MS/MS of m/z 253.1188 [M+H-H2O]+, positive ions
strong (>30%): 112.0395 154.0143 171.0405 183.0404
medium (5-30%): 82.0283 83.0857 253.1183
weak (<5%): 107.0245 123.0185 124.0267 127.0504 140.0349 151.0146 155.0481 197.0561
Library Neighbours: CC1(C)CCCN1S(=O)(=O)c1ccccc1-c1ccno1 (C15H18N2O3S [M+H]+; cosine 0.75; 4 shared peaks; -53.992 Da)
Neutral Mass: 270.1216
Candidate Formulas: C12H18N2O5 (+1.9 ppm), C10H23O6P (-4.2 ppm), C11H21F2O3P (+9.1 ppm), C11H19N4O2P (-9.2 ppm); 22 CHNOPSFCl formulas within 10 ppm
Formula: C12H18N2O5
Rdbe: 5
Groups: ester; amide; alcohol; methoxy
Smiles: C(C)C(C)C(O)CNC(=O)c1cc(C(=O)OC)on1
Name: methyl 3-[(2-hydroxy-3-methylpentyl)carbamoyl]-1,2-oxazole-5-carboxylate
Instrument: Bruker timsTOF Pro 2
Collision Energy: 20 eV
Ccs: 157.4
